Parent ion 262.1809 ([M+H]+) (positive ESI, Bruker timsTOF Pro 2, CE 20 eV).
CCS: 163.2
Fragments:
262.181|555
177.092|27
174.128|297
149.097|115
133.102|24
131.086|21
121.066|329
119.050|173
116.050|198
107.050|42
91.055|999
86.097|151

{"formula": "C16H23NO2", "smiles": "CC(C)(C(=O)O)C(NCC1CCC1)c1ccccc1", "name": "3-[(cyclobutylmethyl)amino]-2,2-dimethyl-3-phenylpropanoic acid"}
